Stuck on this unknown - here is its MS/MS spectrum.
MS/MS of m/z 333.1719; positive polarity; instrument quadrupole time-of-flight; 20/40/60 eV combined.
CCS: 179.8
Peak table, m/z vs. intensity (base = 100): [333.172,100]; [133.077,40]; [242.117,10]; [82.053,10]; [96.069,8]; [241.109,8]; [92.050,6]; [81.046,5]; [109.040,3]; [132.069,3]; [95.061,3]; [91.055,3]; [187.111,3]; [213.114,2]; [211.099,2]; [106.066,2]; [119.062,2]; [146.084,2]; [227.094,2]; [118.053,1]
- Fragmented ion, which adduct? [M+H]+
- Deduce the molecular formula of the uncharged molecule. C20H20N4O
- Any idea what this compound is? 1-benzyl-4-(1-methyl-1H-imidazole-5-carbonyl)-1,2,3,4-tetrahydroquinoxaline
- Which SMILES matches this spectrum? Cn1cncc1C(=O)N1CCN(Cc2ccccc2)c2ccccc21
